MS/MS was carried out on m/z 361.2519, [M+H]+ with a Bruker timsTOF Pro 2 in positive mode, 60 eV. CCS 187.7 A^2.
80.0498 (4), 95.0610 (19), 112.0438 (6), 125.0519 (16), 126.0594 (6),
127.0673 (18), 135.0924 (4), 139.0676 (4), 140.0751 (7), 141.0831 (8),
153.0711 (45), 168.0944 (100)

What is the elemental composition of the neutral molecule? C19H29FN6
Assign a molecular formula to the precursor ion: C19H30FN6+
For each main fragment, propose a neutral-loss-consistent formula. 168.0944 C8H11FN3+; 139.0676 C7H8FN2+; 135.0924 C8H11N2+; 127.0673 C6H8FN2+; 126.0594 C6H7FN2+; 125.0519 C6H6FN2+; 112.0438 C5H5FN2+; 95.0610 C5H7N2+
rdbe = 8
Structure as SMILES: CCc1ncnc(N(C)CC2CCCN(CC)C2c2cnn(C)c2)c1F
